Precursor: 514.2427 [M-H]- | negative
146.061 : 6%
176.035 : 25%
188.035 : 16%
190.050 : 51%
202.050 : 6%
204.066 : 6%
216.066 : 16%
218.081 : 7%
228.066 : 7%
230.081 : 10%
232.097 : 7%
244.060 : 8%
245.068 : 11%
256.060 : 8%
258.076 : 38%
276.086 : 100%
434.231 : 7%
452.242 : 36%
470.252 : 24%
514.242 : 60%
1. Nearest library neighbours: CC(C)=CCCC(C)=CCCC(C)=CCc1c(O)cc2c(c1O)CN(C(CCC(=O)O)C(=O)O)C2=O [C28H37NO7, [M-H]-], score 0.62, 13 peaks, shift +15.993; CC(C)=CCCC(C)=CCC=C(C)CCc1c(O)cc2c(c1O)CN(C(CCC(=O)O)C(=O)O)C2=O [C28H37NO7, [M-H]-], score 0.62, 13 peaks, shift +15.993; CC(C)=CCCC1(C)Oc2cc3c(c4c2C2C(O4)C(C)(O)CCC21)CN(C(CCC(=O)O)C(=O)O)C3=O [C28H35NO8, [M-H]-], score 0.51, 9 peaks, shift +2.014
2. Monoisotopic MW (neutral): 515.2519
3. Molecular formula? C28H37NO8
4. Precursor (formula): C28H36NO8-
5. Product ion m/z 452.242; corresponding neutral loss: CH2O3
6. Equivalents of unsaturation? 11
7. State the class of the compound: Amino acids, peptides, and analogues
8. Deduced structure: CC(C)=CCCC(C)=CCCC1(C)Oc2c(c(O)cc3c2CN(C(CCC(=O)O)C(=O)O)C3=O)CC1O
9. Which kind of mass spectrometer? Orbitrap ID-X
10. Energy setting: merged NCE 20/30/60
